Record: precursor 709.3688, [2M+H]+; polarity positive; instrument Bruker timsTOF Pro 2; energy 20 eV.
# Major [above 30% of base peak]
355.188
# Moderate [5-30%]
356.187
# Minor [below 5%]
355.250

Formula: C18H22N6O2
Fragments: 355.188 C18H23N6O2+
